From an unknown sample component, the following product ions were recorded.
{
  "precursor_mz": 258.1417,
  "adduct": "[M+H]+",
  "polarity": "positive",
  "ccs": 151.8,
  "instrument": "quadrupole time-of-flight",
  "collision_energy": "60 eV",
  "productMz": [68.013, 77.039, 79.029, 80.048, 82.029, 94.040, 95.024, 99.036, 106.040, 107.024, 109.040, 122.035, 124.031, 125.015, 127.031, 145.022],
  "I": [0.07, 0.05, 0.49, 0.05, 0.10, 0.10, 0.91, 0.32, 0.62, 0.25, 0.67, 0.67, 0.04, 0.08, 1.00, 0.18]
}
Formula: C12H17F2N3O
Smiles: O=C(c1c[nH]nc1C(F)F)N1CCCCCCC1
